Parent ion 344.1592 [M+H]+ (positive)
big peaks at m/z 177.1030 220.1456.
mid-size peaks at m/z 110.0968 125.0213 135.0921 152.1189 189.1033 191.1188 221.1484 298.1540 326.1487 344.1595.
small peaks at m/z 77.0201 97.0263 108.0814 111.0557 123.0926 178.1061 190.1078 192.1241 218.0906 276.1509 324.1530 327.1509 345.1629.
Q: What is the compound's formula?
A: C16H20F3N3O2
Q: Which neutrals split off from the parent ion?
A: H2O (water) to 326.1487
Q: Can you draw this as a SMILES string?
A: O=C(CCC(F)(F)F)N1CC2CCCC2(c2nnc(C3CC3)o2)C1
Q: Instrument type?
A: Bruker timsTOF Pro 2
Q: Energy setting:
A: 40 eV
Q: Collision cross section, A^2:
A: 171.1
